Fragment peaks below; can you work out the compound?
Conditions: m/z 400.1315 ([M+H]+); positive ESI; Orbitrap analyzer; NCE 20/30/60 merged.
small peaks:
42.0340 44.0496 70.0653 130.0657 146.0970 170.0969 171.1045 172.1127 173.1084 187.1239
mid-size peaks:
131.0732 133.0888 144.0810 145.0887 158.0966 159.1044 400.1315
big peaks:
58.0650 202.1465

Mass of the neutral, [M+H]+ basis: 400.1315 - 1.0073 = 399.1242 Da
Formula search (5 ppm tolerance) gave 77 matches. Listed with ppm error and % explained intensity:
C14H22N7O3PS -0.1 ppm, 100%
C17H19F2N3O6 +0.1 ppm, 100%
C15H22ClN7O2S -0.5 ppm, 100%
C23H18ClN5 -2.1 ppm, 100%
C18H20F3N3O2S +3.5 ppm, 100%
Both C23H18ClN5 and C18H20F3N3O2S rationalize the MS/MS pattern to the same extent, and the correct formula is C18H20F3N3O2S (+3.5 ppm, RDBE 9).
Candidate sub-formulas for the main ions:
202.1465 C13H18N2+, loss of C5H3F3NO2S
158.0966 C11H12N+, loss of C7H9F3N2O2S
144.0810 C10H10N+, loss of C8H11F3N2O2S
131.0732 C9H9N+, loss of C9H12F3N2O2S
58.0650 C3H8N+, loss of C15H13F3N2O2S
Bond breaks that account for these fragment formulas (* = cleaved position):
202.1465 *N1c2ccc(C)cc2C2CN(C)CCC21
Structure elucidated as Cc1ccc2c(c1)C1CN(C)CCC1N2S(=O)(=O)c1c[nH]c(C(F)(F)F)c1; its formula is C18H20F3N3O2S.
